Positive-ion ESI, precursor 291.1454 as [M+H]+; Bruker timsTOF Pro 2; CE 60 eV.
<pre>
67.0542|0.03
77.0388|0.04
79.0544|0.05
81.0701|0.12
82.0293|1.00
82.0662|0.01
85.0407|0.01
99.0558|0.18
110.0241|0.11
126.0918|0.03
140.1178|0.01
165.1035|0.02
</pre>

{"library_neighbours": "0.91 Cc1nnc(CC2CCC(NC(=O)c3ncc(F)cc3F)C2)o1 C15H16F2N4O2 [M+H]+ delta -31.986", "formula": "C14H18N4O3", "fragments": "110.0241 C5H4NO2+; 99.0558 C4H7N2O+; 82.0293 C4H4NO+; 81.0701 C6H9+; 79.0544 C6H7+", "smiles": "Cc1nnc(CC2CCC(NC(=O)c3conc3C)C2)o1"}
